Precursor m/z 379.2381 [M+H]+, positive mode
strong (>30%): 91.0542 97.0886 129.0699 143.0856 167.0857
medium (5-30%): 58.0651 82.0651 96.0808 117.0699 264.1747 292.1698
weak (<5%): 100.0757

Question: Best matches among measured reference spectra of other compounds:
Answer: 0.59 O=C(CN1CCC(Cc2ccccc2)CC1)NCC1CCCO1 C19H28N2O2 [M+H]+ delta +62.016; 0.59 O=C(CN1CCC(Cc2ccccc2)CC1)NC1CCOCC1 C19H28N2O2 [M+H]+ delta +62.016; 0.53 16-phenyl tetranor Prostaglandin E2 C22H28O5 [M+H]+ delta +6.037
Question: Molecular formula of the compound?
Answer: C24H30N2O2
Question: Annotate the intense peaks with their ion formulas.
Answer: 292.1698 C20H22NO+, 264.1747 C19H22N+, 167.0857 C13H11+, 97.0886 C6H11N+, 96.0808 C6H10N+, 91.0542 C7H7+, 82.0651 C5H8N+, 58.0651 C3H8N+
Question: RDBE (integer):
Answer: 11
Question: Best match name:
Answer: doxapram
Question: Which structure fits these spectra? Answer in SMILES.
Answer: CCN1CC(CCN2CCOCC2)C(c2ccccc2)(c2ccccc2)C1=O
Question: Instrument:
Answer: Orbitrap ID-X
Question: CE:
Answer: NCE 45%
